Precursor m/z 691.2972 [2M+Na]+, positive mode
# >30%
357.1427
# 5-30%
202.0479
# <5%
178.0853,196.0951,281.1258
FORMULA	C17H22N2O5
SMILES	COCC1(C(=O)O)CCCN(C(=O)CNC(=O)c2ccccc2)C1
INSTRUMENT	Bruker timsTOF Pro 2
COLLISION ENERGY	60 eV
CCS	248.4
